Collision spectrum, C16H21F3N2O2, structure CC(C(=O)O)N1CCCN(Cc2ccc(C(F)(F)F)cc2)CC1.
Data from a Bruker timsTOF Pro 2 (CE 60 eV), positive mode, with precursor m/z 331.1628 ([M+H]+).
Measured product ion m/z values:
70.0654 6 C4H8N+
72.0812 4 C4H10N+
84.0810 5 C5H10N+
102.0923 3 C5H12NO+
109.0456 31
119.0299 4
127.1239 2 C7H15N2+
139.0361 4
159.0426 100 C8H6F3+
CCS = 172.1
